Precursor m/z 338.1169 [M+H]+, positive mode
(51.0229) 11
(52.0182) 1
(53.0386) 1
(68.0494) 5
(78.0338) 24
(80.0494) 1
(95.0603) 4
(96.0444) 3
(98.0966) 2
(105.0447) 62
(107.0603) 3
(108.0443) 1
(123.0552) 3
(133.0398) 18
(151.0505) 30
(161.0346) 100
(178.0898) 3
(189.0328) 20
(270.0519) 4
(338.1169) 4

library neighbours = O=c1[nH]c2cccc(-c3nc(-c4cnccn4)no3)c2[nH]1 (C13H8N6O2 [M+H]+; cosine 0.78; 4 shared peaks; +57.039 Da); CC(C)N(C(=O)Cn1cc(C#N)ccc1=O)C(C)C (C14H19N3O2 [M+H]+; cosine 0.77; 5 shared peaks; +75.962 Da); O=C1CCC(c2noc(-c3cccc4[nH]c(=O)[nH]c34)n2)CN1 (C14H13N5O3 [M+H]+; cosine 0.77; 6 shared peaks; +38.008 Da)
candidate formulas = C15H19N3O4S (0.0 ppm), C14H21ClFNO5 (+1.2 ppm), C16H12FN7O (+2.6 ppm), C10H19F4N3O3S (+3.9 ppm), C12H17F6NO3 (-4.9 ppm); 37 CHNOPSFCl formulas within 5 ppm
formula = C15H19N3O4S
smiles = CS(=O)(=O)C1CCCN(C(=O)c2ccc3[nH]c(=O)[nH]c3c2)CC1
instrument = Orbitrap ID-X, MSn scans merged into one pseudo-MS2
collision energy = merged NCE 20/30/40/60
